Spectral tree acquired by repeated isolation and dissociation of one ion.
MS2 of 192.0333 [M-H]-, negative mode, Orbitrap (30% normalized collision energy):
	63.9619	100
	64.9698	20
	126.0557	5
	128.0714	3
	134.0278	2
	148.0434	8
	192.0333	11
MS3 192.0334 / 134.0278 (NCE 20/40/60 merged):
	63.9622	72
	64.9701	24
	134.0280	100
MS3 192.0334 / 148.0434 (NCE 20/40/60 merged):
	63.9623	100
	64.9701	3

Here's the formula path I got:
C6H10NO4S-, minus C2H2O2 gives C4H8NO2S-
C6H10NO4S-, minus CO2 gives C5H10NO2S-
- What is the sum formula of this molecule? C6H11NO4S
- Canonical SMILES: O=C(O)CN1CCCCS1(=O)=O
